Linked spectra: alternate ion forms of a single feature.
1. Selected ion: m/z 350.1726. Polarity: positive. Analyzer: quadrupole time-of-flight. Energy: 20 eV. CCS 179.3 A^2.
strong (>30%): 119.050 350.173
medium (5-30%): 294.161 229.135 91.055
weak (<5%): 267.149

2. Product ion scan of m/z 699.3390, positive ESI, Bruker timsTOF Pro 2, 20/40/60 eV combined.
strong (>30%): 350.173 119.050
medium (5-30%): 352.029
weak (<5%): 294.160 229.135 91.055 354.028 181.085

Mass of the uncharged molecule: 349.1653 from 350.1726 as [M+H]+; 349.1659 from 699.3390 as [2M+H]+.
- Anyone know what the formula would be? C18H19N7O
- Peak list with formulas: from the [M+H]+ precursor, 229.135 C14H17N2O+, 119.050 C8H7O+, 91.055 C7H7+
- Resolved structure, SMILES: Cc1ccccc1C(=O)N1CC2CC(Nc3ccc4nnnn4n3)C2C1
